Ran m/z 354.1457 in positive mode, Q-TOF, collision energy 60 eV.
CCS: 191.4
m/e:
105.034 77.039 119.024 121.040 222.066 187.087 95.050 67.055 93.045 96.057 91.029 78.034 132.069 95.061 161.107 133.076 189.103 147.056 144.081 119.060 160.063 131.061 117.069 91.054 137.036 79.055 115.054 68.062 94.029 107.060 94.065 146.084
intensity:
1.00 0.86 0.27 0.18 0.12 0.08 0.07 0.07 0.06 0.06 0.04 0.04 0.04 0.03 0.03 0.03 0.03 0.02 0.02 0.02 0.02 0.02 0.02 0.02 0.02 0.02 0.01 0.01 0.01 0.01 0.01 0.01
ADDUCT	[M+H]+
FORMULA	C19H19N3O4
FRAGMENTS	222.066 C13H8N3O+; 187.087 C11H11N2O+; 121.040 C6H5N2O+; 119.024 C6H3N2O+; 105.034 C7H5O+; 95.050 C6H7O+; 77.039 C6H5+; 67.055 C5H7+
SMILES	O=C(Nc1ccc(NC(=O)C2(C(=O)O)CCCC2)cn1)c1ccccc1
